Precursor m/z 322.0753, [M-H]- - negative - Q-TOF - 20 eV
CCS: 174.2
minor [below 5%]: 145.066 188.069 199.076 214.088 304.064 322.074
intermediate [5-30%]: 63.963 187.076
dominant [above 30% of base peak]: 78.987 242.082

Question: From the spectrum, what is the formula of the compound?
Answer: C15H17NO5S
Question: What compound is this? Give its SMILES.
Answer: CCc1ccc2occ(C(=O)NC3CS(=O)(=O)CC3O)c2c1
